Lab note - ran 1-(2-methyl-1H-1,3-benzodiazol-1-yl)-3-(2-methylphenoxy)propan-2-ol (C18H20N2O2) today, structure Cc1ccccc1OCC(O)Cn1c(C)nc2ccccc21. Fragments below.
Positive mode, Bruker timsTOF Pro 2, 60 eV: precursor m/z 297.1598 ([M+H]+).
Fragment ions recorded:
intense at m/z 131.061 145.077.
moderate at m/z 91.055 92.051 104.050 133.077 157.077 173.108.
Ion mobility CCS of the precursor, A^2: 170.0
